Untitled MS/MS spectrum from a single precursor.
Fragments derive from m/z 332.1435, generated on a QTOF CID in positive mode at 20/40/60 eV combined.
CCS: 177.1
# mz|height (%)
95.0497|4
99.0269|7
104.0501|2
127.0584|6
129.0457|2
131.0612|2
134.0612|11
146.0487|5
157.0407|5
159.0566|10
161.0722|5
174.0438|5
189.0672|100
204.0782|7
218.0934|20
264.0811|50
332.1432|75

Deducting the [M+H]+ adduct from the precursor gives 332.1435 - 1.0073 = 331.1362 Da.
Accurate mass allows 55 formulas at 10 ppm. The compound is C17H21N3O2S (+2.3 ppm, 9 rings plus double bonds).
How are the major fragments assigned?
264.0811 C12H14N3O2S+, loss of C5H8
218.0934 C11H12N3O2+, loss of C6H10S
204.0782 C10H10N3O2+, loss of C7H12S
189.0672 C10H9N2O2+, loss of C7H13NS
159.0566 C9H7N2O+, loss of C8H15NOS
Identified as COC(=O)c1cnc2c(CN3CCSCC3C3CC3)cccn12 (molecular formula C17H21N3O2S).
The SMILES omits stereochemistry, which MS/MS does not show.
